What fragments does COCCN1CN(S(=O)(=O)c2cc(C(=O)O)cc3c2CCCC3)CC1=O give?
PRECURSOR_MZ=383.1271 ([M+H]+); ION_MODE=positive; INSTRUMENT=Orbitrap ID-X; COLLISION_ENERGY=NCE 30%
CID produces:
(42.0337 | 38) = C2H4N+
(56.0492 | 15) = C3H6N+
(59.0489 | 41) = C3H7O+
(88.0753 | 100) = C4H10NO+
(111.0549 | 15) = C5H7N2O+
(127.0862 | 69) = C6H11N2O+
(131.0852 | 40) = C10H11+
(193.0857 | 14)
